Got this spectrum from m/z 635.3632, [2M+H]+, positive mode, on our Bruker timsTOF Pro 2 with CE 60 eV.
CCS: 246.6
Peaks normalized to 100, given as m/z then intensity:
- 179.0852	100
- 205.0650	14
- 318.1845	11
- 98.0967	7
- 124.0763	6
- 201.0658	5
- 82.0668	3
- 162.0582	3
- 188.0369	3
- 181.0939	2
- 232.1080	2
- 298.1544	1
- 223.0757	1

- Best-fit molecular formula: C14H27N3O3S
- Peak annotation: 318.1845 C14H28N3O3S+, 179.0852 C6H15N2O2S+, 98.0967 C6H12N+
- IHD? 3
- Inferred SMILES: CC1CCC(CNC(=O)N2CCC(CS(N)(=O)=O)CC2)C1
